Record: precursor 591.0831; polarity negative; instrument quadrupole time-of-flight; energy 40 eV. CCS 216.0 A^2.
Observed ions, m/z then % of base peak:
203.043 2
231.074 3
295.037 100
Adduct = [2M-H]-
Neutral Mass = 296.0442
Formula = C10H11F3N2O3S
Rdbe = 5
